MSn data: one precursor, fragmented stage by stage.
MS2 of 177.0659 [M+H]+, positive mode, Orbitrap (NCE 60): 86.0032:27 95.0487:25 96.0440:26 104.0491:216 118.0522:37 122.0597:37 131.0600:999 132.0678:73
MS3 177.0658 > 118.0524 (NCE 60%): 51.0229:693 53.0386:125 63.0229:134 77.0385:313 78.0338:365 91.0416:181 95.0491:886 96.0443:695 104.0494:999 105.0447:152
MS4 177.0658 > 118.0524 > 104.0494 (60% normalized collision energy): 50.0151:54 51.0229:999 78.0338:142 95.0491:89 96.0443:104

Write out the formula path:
C9H9N2O2+ -(C2H3O2)-> C7H6N2+ -(N)-> C7H6N+
Give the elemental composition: C9H8N2O2
Top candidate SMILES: O=C(O)Cc1c[nH]c2ncccc12
